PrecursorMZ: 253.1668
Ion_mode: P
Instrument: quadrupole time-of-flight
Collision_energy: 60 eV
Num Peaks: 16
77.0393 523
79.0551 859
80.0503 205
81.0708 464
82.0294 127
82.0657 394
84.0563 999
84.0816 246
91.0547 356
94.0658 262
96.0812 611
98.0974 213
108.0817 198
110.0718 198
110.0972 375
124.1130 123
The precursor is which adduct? [M+H]+. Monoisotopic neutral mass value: 252.1586. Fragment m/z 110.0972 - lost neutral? C5H9N3O2. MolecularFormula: C12H20N4O2. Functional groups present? amide; alcohol; piperidine. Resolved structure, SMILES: CCC1(CO)CCCN(C(=O)c2cnnn2C)C1.
